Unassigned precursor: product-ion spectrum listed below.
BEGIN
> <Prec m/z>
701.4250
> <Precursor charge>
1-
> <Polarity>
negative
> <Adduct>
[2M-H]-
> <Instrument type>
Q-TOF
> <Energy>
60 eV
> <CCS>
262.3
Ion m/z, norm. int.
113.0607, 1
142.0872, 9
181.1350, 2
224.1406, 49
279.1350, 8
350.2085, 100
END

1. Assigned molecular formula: C18H29N3O4
2. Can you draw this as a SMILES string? O=C(O)C(CNC(=O)C1CCCN(C(=O)N2CCCC2)C1)CC1CC1
